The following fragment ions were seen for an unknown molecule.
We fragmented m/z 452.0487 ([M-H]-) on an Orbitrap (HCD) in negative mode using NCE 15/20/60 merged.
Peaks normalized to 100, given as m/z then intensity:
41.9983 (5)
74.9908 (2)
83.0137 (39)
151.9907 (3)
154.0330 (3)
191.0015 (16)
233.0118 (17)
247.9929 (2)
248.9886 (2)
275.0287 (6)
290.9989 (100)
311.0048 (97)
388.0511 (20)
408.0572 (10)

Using [M-H]-, the arithmetic 452.0487 + 1.0073 gives 453.0560 Da for M.
Formula: C19H17ClFN3O5S, -0.4 ppm, RDBE 12 (one of 186 candidates at 5 ppm).
Major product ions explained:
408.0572 C18H16ClFN3O3S-, loss of carbon dioxide (CO2)
388.0511 C18H12ClFN3O4-, loss of CH4OS
290.9989 C13H5ClFN2O3-, loss of C6H11NO2S
233.0118 C11H6ClN2O2-, loss of C8H10FNO3S
154.0330 C7H8NOS-, loss of C12H8ClFN2O4
83.0137 C4H3O2-, loss of C15H13ClFN3O3S
41.9983 CNO-, loss of C18H16ClFN2O4S; cyanate
Identify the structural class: Amino acids, peptides, and analogues
The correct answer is Flucloxacillin, C19H17ClFN3O5S, SMILES C12SC(C)(C)C(C(=O)O)N1C(=O)C2NC(=O)c1c(-c2c(F)cccc2Cl)noc1C.
